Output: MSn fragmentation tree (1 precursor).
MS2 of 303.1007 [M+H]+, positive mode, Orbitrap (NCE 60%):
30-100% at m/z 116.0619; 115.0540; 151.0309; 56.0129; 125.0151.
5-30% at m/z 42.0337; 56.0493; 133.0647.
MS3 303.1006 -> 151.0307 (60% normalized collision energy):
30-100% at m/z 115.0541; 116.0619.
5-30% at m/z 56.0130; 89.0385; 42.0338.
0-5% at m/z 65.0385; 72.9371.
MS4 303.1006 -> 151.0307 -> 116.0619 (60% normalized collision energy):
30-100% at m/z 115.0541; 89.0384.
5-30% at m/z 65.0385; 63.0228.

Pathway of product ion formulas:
C15H16ClN4O+ -(C6H8N4O)-> C9H8Cl+ -(Cl)-> C9H8+
{"formula": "C15H15ClN4O", "smiles": "n1cnc2n1CCN(C(=O)C1(c3cccc(Cl)c3)CC1)C2"}
